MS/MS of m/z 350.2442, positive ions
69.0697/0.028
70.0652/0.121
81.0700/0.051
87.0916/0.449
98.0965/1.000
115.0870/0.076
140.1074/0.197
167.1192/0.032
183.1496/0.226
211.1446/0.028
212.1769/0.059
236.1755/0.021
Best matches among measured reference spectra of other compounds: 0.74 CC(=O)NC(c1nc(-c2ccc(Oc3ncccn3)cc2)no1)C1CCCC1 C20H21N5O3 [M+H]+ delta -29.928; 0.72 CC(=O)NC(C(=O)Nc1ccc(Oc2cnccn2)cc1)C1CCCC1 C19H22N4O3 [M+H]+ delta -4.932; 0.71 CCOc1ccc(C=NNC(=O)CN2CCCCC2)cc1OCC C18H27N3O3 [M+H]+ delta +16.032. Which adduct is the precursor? [M+H]+. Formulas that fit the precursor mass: C19H31N3O3 (+1.1 ppm), C16H32FN3O4 (-2.2 ppm), C14H32ClN7O (+3.5 ppm), C17H28FN7 (-6.0 ppm); 16 CHNOPSFCl formulas within 10 ppm. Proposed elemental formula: C19H31N3O3. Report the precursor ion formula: C19H32N3O3+. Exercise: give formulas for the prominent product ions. 183.1496 C10H19N2O+; 98.0965 C6H12N+; 87.0916 C4H11N2+. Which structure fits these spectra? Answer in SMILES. CC(=O)NC(CC1CCC1)C(=O)NC1CCN(C(=O)CC2CCC2)C1. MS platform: Bruker timsTOF Pro 2. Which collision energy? 40 eV. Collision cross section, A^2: 186.7.
